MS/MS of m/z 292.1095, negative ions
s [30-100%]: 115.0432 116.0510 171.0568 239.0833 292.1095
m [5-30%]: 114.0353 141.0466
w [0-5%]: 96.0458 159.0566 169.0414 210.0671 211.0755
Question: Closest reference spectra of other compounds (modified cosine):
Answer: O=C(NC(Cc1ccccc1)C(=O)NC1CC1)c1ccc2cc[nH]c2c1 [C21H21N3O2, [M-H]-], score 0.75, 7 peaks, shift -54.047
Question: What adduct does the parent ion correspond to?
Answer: [M-H]-
Question: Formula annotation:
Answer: C17H15N3O2
Question: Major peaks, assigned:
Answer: 239.0833 C14H11N2O2-, 171.0568 C10H7N2O-, 116.0510 C8H6N-, 115.0432 C8H5N-, 114.0353 C8H4N-
Question: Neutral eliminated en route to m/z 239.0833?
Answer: C3H3N
Question: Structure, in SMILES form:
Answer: c12cc[nH]c1cc(C(=O)N(CCC#N)Cc1ccco1)cc2
Question: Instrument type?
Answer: Bruker timsTOF Pro 2
Question: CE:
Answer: stepped 20/40/60 eV
Question: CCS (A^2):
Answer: 170.9
